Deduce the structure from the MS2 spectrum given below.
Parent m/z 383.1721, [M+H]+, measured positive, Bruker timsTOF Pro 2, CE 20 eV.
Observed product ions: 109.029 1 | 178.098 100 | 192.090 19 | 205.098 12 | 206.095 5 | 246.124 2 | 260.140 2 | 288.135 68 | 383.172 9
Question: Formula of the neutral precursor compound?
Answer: C20H22N4O4
Question: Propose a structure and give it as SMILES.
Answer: Cc1cc(CN2CCN(C(=O)c3ccc(Cn4ccccc4=O)o3)CC2)on1
